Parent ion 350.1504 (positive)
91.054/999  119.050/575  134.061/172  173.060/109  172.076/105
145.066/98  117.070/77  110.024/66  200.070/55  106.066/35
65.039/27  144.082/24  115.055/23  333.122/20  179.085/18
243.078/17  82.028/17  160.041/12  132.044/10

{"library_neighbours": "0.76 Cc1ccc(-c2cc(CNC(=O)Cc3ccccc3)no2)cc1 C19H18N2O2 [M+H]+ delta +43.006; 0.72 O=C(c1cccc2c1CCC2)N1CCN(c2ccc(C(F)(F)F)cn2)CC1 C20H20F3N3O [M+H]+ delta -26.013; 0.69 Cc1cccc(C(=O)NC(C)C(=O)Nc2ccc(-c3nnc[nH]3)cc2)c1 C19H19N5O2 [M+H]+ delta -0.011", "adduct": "[M+H]+", "formula": "C20H19N3O3", "diagnostic_ions": "91.054 = benzyl/tropylium", "smiles": "Cc1ncoc1C(=O)N(Cc1ccccc1)Cc1cccc(C(N)=O)c1", "instrument": "Bruker timsTOF Pro 2", "collision_energy": "40 eV", "ccs": "177.5"}
